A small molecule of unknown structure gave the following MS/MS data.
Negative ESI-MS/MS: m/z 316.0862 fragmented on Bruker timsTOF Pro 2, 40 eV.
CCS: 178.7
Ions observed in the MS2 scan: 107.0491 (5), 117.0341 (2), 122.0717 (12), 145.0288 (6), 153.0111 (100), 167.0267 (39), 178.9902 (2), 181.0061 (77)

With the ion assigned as [M-H]-, the free molecule has mass 316.0862 + 1.0073 = 317.0935.
Got 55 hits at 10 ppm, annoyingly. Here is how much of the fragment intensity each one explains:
C11H13F2N5O4 -0.3 ppm, 100%
C16H16ClN3O2 +1.2 ppm, 100%
C11H17Cl2N7 +3.9 ppm, 100%
Coverage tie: C16H16ClN3O2 and C11H17Cl2N7. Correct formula C16H16ClN3O2, mass error +1.2 ppm, RDBE 10.
What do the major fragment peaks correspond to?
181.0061 C9H6ClO2-, loss of C7H9N3
167.0267 C9H8ClO-, loss of C7H7N3O
153.0111 C8H6ClO-, loss of C8H9N3O
145.0288 C9H5O2-, loss of C7H10ClN3
122.0717 C6H8N3-, loss of C10H7ClO2
107.0491 C7H7O-, loss of C9H8ClN3O
Substructure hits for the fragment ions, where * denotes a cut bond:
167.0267 *C1COc2ccc(Cl)cc2C1
153.0111 *COc1ccc(Cl)cc1C*
122.0717 *Nc1cnc(CC)nc1
Best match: 6-chloro-N-(2-ethylpyrimidin-5-yl)-3,4-dihydro-2H-1-benzopyran-3-carboxamide (C16H16ClN3O2), SMILES O1CC(C(=O)Nc2cnc(CC)nc2)Cc2cc(Cl)ccc21
